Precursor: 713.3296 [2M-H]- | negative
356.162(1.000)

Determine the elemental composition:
C19H23N3O4
Peak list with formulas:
356.162 C19H22N3O4-
In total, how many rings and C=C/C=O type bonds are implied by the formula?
10
Instrument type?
Bruker timsTOF Pro 2
CE:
20 eV
CCS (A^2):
267.3
